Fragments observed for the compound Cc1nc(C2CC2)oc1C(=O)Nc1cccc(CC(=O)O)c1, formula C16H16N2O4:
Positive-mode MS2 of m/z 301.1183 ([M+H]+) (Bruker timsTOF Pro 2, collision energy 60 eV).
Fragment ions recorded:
68.0495	21
77.0386	67
79.0539	20
89.0386	19
91.0544	34
94.0652	79
104.0495	31
105.0701	22
115.0545	100
117.0577	77
124.0758	28
130.0654	23
132.0447	67
142.0655	57
170.0604	21
CCS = 162.9
